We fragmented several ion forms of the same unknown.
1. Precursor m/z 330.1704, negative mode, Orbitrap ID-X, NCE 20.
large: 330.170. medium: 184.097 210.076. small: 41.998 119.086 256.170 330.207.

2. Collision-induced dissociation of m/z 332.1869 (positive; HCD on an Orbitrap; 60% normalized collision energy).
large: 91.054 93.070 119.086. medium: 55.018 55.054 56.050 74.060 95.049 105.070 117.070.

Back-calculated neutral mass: 331.1777 from 330.1704 as [M-H]-, 331.1796 from 332.1869 as [M+H]+.
- Neutral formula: C19H25NO4
- Which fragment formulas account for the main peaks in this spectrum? from the [M+H]+ precursor, 119.086 C9H11+, 95.049 C6H7O+, 93.070 C7H9+, 91.054 C7H7+, 56.050 C3H6N+
- Annotation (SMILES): CCc1ccccc1CC(=O)NC1CCOC2(C1)CC(C(=O)O)C2
